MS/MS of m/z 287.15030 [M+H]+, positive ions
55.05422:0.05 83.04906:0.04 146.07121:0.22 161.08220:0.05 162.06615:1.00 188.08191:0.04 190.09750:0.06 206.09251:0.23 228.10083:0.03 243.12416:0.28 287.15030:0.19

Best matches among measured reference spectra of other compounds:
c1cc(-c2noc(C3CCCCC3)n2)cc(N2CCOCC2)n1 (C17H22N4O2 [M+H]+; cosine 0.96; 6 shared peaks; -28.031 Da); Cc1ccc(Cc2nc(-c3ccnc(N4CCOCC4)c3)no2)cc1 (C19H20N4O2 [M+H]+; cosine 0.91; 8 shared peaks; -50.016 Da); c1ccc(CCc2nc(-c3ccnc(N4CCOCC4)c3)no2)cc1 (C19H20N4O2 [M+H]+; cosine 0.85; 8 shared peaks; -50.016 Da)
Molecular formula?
C15H18N4O2
Major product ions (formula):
243.12416 C13H15N4O+, 146.07121 C8H8N3+, 55.05422 C4H7+
Neutral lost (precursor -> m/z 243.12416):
C2H4O
Which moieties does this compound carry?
pyridine, morpholine
What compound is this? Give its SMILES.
O1CCN(c2cc(-c3noc(C4(C)CC4)n3)ccn2)CC1
Instrument:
Orbitrap ID-X
CE:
45% (normalized)
